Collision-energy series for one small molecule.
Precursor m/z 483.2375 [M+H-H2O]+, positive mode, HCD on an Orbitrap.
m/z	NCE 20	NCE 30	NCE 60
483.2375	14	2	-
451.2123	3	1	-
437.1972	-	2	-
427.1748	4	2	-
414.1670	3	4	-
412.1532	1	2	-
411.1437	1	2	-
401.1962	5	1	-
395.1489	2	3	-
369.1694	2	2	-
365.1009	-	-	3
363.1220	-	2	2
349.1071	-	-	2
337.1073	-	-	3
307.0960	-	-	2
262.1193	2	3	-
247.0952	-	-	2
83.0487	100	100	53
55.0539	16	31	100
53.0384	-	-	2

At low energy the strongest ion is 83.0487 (C5H7O+), but at high energy 55.0539 (C4H7+) outgrows it.
FRAGMENTS	83.0487 C5H7O+; 55.0539 C4H7+
FORMULA	C28H36O8
CLASS	Phenylpropanoids and polyketides / Tannins
NP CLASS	Shikimates and Phenylpropanoids > Lignans
SMILES	O(C)c1c(OC)cc2c(c1OC)-c1c(cc(OC)c(OC)c1OC(=O)C(C)=CC)CC(C)C(C)(O)C2
MAIN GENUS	Schisandra
